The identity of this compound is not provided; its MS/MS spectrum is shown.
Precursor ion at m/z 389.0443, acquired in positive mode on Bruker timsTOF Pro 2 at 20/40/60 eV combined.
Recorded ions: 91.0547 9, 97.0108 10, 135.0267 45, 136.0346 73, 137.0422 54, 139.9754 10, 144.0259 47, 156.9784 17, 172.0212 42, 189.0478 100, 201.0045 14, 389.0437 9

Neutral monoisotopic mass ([M+H]+): 389.0443 - 1.0073 = 388.0370 Da
Taking C15H14F2N2O4S2 from the 236 candidates at 10 ppm (+1.9 ppm error, RDBE 9).
Fragment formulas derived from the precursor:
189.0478 C10H9N2S+, loss of C5H6F2O4S
144.0259 C6H4F2NO+, loss of C9H11NO3S2
139.9754 C6H4S2+, loss of C9H11F2N2O4
137.0422 C8H9S+, loss of C7H6F2N2O4S
136.0346 C8H8S+, loss of C7H7F2N2O4S
135.0267 C8H7S+, loss of C7H8F2N2O4S
97.0108 C5H5S+, loss of C10H10F2N2O4S
Cleaved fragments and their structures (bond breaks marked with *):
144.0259 *c1ccc(OC(F)F)cn1
Spectrum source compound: CC1CC(NC(=O)c2ccc(OC(F)F)cn2)c2ccsc2S1(=O)=O, C15H14F2N2O4S2.
